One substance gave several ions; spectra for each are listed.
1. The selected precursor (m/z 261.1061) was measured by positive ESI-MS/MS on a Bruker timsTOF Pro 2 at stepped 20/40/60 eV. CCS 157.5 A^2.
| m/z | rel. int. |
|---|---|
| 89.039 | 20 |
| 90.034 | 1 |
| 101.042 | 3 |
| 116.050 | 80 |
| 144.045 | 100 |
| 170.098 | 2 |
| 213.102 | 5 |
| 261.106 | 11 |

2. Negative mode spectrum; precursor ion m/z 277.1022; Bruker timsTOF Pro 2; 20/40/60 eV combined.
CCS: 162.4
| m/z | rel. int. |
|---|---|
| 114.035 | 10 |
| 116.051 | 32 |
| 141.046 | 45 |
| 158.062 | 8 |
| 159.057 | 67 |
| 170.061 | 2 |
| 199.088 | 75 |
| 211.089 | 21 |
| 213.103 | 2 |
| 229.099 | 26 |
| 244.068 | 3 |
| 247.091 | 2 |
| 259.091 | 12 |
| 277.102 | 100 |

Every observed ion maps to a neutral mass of 278.1094 from 261.1061 as [M+H-H2O]+; 278.1095 from 277.1022 as [M-H]-.
formula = C14H18N2O2S
fragments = from the [M-H]- precursor, 229.099 C13H13N2O2-; 199.088 C12H11N2O-; 159.057 C9H7N2O-; 141.046 C9H5N2-; 116.051 C8H6N-
smiles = CSC(CO)C(C)NC(=O)c1cccc2cc[nH]c12
